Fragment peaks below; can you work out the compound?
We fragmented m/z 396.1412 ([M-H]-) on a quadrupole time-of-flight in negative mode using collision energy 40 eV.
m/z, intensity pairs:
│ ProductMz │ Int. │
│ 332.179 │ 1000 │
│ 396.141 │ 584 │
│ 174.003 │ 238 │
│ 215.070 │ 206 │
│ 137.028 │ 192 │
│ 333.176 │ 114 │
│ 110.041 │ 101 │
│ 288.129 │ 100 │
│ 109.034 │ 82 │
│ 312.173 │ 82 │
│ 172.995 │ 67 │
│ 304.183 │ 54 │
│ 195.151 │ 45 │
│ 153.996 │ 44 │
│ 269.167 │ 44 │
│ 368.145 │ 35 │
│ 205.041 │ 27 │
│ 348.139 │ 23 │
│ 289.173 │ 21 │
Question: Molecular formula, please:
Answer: C18H24FN3O4S
Question: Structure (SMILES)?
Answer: NS(=O)(=O)c1ccc(C(=O)N2CCNC(=O)C2CC2CCCCC2)c(F)c1
